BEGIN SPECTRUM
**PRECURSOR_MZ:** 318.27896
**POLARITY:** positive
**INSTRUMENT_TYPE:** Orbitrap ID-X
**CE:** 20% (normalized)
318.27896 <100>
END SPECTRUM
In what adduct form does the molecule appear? [M+H]+
What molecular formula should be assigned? C21H35NO
Determine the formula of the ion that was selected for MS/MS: C21H36NO+
DBE: 5
